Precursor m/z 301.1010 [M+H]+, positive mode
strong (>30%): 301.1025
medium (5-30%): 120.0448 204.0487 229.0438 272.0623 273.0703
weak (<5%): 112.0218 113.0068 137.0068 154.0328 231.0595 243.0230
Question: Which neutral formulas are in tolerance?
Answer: C16H16N2O2S (+1.6 ppm), C13H20ClF3S (+3.6 ppm), C10H18F2N2O4S (-6.0 ppm), C8H12F4N6O2 (-6.9 ppm); 49 CHNOPSFCl formulas within 10 ppm
Question: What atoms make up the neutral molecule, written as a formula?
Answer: C16H16N2O2S
Question: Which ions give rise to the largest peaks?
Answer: 273.0703 C14H13N2O2S+, 272.0623 C14H12N2O2S+, 231.0595 C12H11N2OS+, 229.0438 C12H9N2OS+, 204.0487 C11H10NOS+
Question: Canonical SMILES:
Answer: CCOc1ccccc1-c1nc(-c2c(C)noc2C)cs1
Question: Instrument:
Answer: Bruker timsTOF Pro 2
Question: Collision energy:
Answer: 20/40/60 eV combined
Question: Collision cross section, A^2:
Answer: 166.8
